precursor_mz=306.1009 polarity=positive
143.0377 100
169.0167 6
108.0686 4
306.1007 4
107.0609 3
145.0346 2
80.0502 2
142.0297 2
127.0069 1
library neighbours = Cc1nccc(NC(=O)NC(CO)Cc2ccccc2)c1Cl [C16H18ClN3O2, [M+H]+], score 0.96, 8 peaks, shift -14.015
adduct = [M+H]+
neutral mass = 305.0931
formula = C15H16ClN3O2
fragments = 169.0167 C7H6ClN2O+, 143.0377 C6H8ClN2+, 108.0686 C6H8N2+
groups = alcohol, urea, benzene ring, pyridine, aryl chloride
smiles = Cc1nccc(NC(=O)NC(CO)c2ccccc2)c1Cl
instrument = Bruker timsTOF Pro 2
collision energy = 20/40/60 eV combined
ccs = 171.9
